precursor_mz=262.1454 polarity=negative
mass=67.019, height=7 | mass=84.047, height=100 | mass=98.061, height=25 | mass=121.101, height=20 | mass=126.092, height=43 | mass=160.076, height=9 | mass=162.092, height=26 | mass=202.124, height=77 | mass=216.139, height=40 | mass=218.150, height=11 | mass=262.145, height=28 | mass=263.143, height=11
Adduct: [M-H]-
Neutral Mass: 263.1521
Candidate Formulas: C8H21N7OS (-0.6 ppm), C15H21NO3 (+2.0 ppm), C12H22FNO4 (-2.3 ppm), C13H23F2NS (+2.8 ppm), C8H18FN7O2 (+7.9 ppm); 8 CHNOPSFCl formulas within 10 ppm
Formula: C15H21NO3
Rdbe: 6
Groups: carboxylic acid, amide, piperidine
Name: 2-{2-azaspiro[5.5]undec-8-ene-2-carbonyl}cyclopropane-1-carboxylic acid
Smiles: O=C(O)C1CC1C(=O)N1CCCC2(CC=CCC2)C1
Instrument: Bruker timsTOF Pro 2
Collision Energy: 40 eV
Ccs: 162.8
